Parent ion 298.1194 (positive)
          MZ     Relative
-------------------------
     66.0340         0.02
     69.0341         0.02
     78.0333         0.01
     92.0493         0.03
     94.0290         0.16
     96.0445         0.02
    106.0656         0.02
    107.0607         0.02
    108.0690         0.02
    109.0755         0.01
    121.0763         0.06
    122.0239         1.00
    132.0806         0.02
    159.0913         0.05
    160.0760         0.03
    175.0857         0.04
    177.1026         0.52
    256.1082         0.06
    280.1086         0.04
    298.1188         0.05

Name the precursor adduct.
[M+H]+
What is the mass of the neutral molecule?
297.1113
Possible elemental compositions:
C16H15N3O3 (+2.6 ppm), C15H20ClNO3 (-3.5 ppm), C13H19ClF3NO (+4.7 ppm), C11H16ClN7O (+5.5 ppm), C11H24ClN3S2 (+7.1 ppm); 31 CHNOPSFCl formulas within 10 ppm
Formula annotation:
C16H15N3O3
What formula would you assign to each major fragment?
280.1086 C16H14N3O2+; 256.1082 C14H14N3O2+; 177.1026 C10H13N2O+; 175.0857 C10H11N2O+; 159.0913 C10H11N2+; 122.0239 C6H4NO2+; 121.0763 C7H9N2+; 94.0290 C5H4NO+
Can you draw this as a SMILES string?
c1nc(O)ccc1C(=O)Nc1ccc(N2CCCC2=O)cc1
Which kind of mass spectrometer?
Bruker timsTOF Pro 2
Collision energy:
40 eV
CCS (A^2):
165.1
